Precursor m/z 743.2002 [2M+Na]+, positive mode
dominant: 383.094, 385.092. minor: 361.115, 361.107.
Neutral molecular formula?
C16H19ClF2N2O3
Instrument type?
Bruker timsTOF Pro 2
Energy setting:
20 eV
Collision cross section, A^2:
250.3
